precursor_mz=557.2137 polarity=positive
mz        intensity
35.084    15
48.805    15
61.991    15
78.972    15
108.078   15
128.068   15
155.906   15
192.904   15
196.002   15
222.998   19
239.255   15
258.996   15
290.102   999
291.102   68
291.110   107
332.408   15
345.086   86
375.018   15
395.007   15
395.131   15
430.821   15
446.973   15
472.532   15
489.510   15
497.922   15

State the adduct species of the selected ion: [2M+Na]+
What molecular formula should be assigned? C14H13N5O
Any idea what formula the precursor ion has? C28H26N10NaO2+
Key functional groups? amide; benzene ring; imidazole; pyrimidine
SMILES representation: CCn1c(NC(=O)c2ccncn2)nc2ccccc21
Instrument: Bruker timsTOF Pro 2
Collision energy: 60 eV
Collision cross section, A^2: 244.3
